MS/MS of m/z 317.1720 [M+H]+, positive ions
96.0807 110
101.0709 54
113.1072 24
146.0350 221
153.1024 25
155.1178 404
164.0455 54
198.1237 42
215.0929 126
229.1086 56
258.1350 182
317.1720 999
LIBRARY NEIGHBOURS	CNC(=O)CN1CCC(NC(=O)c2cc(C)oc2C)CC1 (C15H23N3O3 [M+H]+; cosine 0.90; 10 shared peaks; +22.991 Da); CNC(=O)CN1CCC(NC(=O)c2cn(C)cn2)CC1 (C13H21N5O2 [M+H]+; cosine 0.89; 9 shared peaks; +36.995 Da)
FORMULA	C15H20N6O2
FRAGMENTS	258.1350 C13H16N5O+; 229.1086 C12H13N4O+; 215.0929 C11H11N4O+; 198.1237 C9H16N3O2+; 155.1178 C8H15N2O+; 146.0350 C7H4N3O+; 101.0709 C4H9N2O+; 96.0807 C6H10N+
SMILES	c12ncccn1ncc2C(=O)NC1CCN(CC(=O)NC)CC1
INSTRUMENT	Orbitrap ID-X
COLLISION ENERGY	20% (normalized)
